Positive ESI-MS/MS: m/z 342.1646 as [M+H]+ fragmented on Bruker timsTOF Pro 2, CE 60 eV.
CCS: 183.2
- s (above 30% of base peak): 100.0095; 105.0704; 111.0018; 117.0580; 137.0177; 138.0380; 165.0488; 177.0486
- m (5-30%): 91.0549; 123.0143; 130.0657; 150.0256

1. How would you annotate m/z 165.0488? C8H9N2S+
2. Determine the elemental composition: C19H23N3OS
3. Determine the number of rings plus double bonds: 10
4. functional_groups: secondary amine; benzene ring; imidazole; thiazole
5. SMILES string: CCOC(CNCc1c(C2CC2)nc2sccn12)c1ccccc1
6. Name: ({6-cyclopropylimidazo[2,1-b][1,3]thiazol-5-yl}methyl)(2-ethoxy-2-phenylethyl)amine
